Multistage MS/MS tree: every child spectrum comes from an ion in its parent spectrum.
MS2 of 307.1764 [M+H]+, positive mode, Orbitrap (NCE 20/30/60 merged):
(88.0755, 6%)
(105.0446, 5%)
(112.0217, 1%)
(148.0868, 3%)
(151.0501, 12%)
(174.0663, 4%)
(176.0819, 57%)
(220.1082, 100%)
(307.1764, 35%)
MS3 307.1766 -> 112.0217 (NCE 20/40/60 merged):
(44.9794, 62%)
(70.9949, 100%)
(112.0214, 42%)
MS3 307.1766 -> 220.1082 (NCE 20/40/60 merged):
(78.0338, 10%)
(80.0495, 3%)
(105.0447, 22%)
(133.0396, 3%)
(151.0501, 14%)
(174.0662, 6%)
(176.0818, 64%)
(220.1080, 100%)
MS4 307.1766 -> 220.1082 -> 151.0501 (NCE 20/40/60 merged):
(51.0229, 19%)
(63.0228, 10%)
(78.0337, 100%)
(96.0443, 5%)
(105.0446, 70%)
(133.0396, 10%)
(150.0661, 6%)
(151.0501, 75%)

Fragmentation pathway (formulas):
C15H23N4O3+ -(C4H9NO)-> C11H14N3O2+
Formula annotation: C15H22N4O3. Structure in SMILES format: Cc1nc(N2CCOCC2)ccc1NC(=O)N1CC(CO)C1.
